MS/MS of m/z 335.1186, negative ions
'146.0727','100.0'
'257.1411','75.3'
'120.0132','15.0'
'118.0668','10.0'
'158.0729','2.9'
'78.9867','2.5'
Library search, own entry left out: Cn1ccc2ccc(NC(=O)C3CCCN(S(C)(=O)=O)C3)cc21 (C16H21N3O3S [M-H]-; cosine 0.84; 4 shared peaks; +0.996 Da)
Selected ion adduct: [M-H]-
Empirical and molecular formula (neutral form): C15H20N4O3S
Give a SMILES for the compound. O=S(C)(=O)N1CCCC(C(=O)Nc2ccc3c(C)n[nH]c3c2)C1
Instrument: Bruker timsTOF Pro 2
Energy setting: 40 eV
Collision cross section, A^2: 181.2
